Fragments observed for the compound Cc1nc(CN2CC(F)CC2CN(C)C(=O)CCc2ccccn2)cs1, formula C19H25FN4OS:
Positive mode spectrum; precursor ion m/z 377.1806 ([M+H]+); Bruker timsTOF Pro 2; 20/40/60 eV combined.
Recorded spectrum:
78.034  32 (C5H4N+), 106.065  301 (C7H8N+), 112.022  69 (C5H6NS+), 134.060  1000 (C8H8NO+), 213.086  30 (C10H14FN2S+), 244.128  26 (C11H19FN3S+), 377.182  67 (C19H26FN4OS+)
